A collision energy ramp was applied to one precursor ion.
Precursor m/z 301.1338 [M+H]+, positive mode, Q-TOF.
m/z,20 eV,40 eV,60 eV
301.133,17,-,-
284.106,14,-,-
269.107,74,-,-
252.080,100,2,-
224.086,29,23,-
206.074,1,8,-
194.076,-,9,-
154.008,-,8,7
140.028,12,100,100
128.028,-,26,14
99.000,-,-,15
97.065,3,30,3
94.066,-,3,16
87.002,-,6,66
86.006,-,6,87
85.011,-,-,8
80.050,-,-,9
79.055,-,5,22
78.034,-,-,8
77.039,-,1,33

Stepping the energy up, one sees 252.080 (C11H14N3O2S+) lose its lead to 140.028 (C5H6N3S+).
{"fragments": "284.106 C12H18N3O3S+, 269.107 C11H17N4O2S+, 252.080 C11H14N3O2S+, 224.086 C10H14N3OS+, 140.028 C5H6N3S+, 128.028 C4H6N3S+, 97.065 C6H9O+, 94.066 C6H8N+", "formula": "C12H20N4O3S", "smiles": "COC(C)c1nsc(NCC2(C(N)=O)CCOCC2)n1"}
